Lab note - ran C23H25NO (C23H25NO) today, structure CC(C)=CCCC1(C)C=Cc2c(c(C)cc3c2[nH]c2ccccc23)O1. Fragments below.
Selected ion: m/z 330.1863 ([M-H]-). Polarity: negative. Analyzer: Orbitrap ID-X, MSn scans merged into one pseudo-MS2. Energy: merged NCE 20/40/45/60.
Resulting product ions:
177.0579 64 C13H7N-
192.0814 159 C14H10N-
208.0761 609 C14H10NO-
209.0839 304 C14H11NO-
220.0759 943 C15H10NO-
221.0836 385 C15H11NO-
246.0901 66
330.1842 999 C23H24NO-
